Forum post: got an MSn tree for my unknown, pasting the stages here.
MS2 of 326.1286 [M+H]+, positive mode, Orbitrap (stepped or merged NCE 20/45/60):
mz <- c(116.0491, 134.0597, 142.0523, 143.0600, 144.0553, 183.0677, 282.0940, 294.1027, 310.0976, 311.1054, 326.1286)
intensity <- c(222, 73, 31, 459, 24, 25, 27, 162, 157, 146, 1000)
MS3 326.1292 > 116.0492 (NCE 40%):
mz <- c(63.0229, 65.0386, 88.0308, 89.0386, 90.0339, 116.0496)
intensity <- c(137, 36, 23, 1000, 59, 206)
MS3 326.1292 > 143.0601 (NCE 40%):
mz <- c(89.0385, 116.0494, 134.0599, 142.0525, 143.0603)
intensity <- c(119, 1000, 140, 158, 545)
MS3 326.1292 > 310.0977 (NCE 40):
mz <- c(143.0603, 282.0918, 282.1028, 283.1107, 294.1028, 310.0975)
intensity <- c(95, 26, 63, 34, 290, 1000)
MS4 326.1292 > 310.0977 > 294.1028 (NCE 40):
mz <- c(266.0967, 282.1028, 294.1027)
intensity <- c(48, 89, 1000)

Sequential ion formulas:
C21H16N3O+ -(CH4)-> C20H12N3O+ -(O)-> C20H12N3+
{"formula": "C21H15N3O", "smiles": "COc1ccc2ccccc2c1-c1nnc2ccc3ccccc3n12"}
